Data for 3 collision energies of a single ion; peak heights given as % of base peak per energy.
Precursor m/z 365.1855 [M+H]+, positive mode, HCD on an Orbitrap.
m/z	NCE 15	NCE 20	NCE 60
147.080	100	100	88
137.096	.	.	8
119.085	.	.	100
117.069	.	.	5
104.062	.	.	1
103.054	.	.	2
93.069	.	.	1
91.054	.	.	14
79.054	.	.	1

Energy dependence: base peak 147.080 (C10H11O+) at low CE -> 119.085 (C9H11+) at high CE.
FRAGMENTS	147.080 C10H11O+; 119.085 C9H11+
FORMULA	C22H24N2O3
SMILES	c1cccc2c(CC(NC(=O)c3c(C)cc(C)cc3C)C(=O)OC)c[nH]c12
